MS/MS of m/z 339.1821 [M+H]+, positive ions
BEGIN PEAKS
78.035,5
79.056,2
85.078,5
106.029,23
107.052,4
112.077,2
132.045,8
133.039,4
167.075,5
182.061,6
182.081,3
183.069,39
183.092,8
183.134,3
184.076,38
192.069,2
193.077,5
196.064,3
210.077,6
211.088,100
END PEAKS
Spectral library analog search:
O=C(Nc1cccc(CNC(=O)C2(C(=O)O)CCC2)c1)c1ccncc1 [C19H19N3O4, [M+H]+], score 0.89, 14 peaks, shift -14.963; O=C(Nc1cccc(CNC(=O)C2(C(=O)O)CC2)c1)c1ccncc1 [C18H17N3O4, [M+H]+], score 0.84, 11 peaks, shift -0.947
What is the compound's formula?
C19H22N4O2
What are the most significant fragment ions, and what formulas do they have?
211.088 C13H11N2O+, 184.076 C12H10NO+, 106.029 C6H4NO+
Index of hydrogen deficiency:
11
Functional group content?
amide; tertiary amine; benzene ring; pyridine; piperazine
Report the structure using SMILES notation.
CC(=O)N1CCN(Cc2cccc(NC(=O)c3ccncc3)c2)CC1
MS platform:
Bruker timsTOF Pro 2
Collision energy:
40 eV
CCS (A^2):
190.9
